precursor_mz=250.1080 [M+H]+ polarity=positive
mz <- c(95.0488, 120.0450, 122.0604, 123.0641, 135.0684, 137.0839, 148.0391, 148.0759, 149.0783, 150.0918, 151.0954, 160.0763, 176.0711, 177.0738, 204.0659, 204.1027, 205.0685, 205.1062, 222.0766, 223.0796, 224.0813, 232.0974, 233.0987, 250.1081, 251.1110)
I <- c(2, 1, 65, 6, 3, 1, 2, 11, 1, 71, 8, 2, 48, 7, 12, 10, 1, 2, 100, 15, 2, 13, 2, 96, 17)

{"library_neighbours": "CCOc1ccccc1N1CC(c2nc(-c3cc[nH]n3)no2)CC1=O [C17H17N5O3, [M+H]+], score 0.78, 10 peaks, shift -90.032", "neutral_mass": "249.1001", "formula": "C13H15NO4", "neutral_losses": "C2H4 (ethylene) to 222.0766", "groups": "carboxylic acid; lactam; benzene ring", "smiles": "O(CC)c1ccccc1N1CC(C(=O)O)CC1=O", "instrument": "Bruker timsTOF Pro 2", "collision_energy": "20 eV", "ccs": "151.4"}
